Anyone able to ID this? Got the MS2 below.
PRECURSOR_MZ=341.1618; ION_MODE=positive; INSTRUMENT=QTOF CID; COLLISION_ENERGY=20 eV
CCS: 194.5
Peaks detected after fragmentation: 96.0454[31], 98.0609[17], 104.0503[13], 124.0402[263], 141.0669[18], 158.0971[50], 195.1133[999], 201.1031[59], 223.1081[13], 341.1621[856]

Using [M+H]+, the arithmetic 341.1618 - 1.0073 gives 340.1545 Da for M.
Even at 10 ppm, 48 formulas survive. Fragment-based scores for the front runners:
C15H21FN4O4 -0.5 ppm, 100%
C11H20N10OS +0.9 ppm, 100%
C16H25N2O4P -2.0 ppm, 100%
C18H20N4O3 +2.9 ppm, 100%
Rather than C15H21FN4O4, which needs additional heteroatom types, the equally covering C18H20N4O3 is selected (+2.9 ppm, RDBE 11).
Product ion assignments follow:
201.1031 C12H13N2O+, loss of C6H8N2O2
195.1133 C10H15N2O2+, loss of C8H6N2O
124.0402 C6H6NO2+, loss of C12H15N3O
96.0454 C5H6NO+, loss of C13H15N3O2
Annotation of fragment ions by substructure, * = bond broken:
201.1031 *C(c1nc(-c2ccccc2)no1)C(C)C
195.1133 *C(NC(=O)c1oc(C)nc1C)C(C)C
124.0402 *C(=O)c1oc(C)nc1C
96.0454 *c1oc(C)nc1C
Output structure Cc1nc(C)c(C(=O)NC(c2nc(-c3ccccc3)no2)C(C)C)o1, formula C18H20N4O3.
